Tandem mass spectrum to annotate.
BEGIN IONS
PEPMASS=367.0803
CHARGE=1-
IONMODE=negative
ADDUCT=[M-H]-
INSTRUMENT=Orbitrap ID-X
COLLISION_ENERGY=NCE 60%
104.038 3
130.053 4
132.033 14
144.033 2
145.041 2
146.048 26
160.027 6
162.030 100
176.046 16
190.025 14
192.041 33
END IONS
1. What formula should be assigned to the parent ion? C16H11N6O5-
2. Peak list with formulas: 192.041 C8H6N3O3-; 176.046 C8H6N3O2-; 162.030 C7H4N3O2-
3. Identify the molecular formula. C16H12N6O5
4. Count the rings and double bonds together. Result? 14
5. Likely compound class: Organoheterocyclic compounds > Benzimidazoles
6. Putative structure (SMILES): O=[N+]([O-])c1ccc2nc(COCc3nc4ccc([N+](=O)[O-])cc4[nH]3)[nH]c2c1
